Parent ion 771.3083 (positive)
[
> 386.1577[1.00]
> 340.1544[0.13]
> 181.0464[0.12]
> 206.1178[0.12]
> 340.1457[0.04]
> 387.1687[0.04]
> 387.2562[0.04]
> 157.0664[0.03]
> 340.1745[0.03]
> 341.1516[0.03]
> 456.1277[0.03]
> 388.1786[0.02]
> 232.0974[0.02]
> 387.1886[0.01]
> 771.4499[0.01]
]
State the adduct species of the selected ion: [2M+H]+
Anyone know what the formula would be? C22H21F2NO3
Composition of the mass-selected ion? C44H43F4N2O6+
Annotated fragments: 206.1178 C12H16NO2+; 181.0464 C10H7F2O+
Predicted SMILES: O=C(C1CC1c1cc(F)ccc1F)N1CCC(C(=O)O)(c2ccccc2)CC1
MS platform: Bruker timsTOF Pro 2
Which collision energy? stepped 20/40/60 eV
